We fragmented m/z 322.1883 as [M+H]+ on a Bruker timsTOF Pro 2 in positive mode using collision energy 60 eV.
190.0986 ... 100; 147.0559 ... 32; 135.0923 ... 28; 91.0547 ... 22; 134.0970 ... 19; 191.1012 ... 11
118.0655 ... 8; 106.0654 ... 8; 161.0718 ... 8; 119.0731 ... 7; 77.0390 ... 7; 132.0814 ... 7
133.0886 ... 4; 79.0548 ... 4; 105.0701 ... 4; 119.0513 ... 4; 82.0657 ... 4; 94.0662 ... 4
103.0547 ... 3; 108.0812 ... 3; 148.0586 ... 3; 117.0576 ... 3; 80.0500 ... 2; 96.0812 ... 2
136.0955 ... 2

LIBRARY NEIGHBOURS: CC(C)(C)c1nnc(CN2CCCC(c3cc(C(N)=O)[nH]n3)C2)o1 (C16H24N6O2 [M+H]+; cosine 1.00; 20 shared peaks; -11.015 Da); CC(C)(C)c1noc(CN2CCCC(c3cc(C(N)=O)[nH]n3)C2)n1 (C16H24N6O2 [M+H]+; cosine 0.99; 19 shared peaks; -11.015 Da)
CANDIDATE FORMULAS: C15H23N5O3 (+2.9 ppm), C15H23F4N3 (-5.6 ppm), C10H23F4N5O2 (+7.0 ppm); 17 CHNOPSFCl formulas within 10 ppm
FORMULA: C15H23N5O3
SMILES: NC(=O)c1cc(C2CCCN(CC(=O)N3CCOCC3)C2)n[nH]1
